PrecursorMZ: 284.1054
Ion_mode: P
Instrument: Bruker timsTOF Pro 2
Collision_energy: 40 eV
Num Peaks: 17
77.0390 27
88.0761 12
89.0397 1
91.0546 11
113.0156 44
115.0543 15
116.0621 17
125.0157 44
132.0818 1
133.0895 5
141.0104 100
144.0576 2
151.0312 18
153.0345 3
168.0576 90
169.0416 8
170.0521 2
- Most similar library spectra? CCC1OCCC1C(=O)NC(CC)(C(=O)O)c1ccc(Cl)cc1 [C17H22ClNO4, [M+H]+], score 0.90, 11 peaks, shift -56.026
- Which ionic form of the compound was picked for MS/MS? [M+H]+
- Candidate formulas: C14H18ClNO3 (+2.1 ppm), C12H14FN3O4 (+4.6 ppm), C8H13N9OS (+6.2 ppm), C7H14F5N3O3 (+9.2 ppm); 30 CHNOPSFCl formulas within 10 ppm
- Empirical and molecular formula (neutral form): C14H18ClNO3
- Assign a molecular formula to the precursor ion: C14H19ClNO3+
- MS2 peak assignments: 168.0576 C9H11ClN+; 141.0104 C7H6ClO+; 125.0157 C7H6Cl+; 113.0156 C6H6Cl+; 77.0390 C6H5+
- Notable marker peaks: 125.0157 = chlorobenzyl, 77.0390 = phenyl
- Write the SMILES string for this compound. CCC(NC(=O)C(C)C)(C(=O)O)c1ccc(Cl)cc1
- Name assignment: 2-(4-chlorophenyl)-2-(2-methylpropanamido)butanoic acid
